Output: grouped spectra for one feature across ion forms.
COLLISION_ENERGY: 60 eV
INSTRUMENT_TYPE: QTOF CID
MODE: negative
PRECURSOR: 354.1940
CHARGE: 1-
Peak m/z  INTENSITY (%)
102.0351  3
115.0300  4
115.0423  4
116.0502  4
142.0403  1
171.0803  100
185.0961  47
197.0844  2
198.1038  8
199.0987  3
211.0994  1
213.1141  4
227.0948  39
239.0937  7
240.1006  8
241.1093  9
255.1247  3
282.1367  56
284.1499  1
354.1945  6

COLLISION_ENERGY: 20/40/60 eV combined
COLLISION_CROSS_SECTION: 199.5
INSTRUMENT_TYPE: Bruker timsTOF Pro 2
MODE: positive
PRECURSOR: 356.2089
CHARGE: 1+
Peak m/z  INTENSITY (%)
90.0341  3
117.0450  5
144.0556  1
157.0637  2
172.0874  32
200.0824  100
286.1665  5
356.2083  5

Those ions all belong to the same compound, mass 355.2013 from 354.1940 as [M-H]-, 355.2016 from 356.2089 as [M+H]+.
1. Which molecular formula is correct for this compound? C19H25N5O2
2. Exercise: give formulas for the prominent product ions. from the [M-H]- precursor, 282.1367 C15H16N5O-, 241.1093 C13H13N4O-, 240.1006 C15H14NO2-, 239.0937 C13H11N4O-, 227.0948 C12H11N4O-
3. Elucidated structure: CCc1nc(-c2ccc(C(=O)N3CCN(C(=O)C(C)C)CC3)cc2)n[nH]1
